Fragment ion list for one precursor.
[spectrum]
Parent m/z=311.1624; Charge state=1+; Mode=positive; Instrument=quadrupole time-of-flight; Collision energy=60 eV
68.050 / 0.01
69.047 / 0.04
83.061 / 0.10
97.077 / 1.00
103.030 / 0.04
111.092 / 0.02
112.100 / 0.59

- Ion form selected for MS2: [M+H]+
- Peak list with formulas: 112.100 C6H12N2+, 97.077 C5H9N2+, 83.061 C4H7N2+
- Can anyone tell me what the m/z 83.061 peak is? C4H7N2+
- Loss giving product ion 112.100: C10H7N4O
- Molecular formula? C16H18N6O
- From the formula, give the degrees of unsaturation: 11
- Annotated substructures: amide, tertiary amine, nitrile, pyridine, piperazine, imidazole
- SMILES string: CCN1CCN(C(=O)c2ccc(C#N)cn2)CC1c1ncc[nH]1
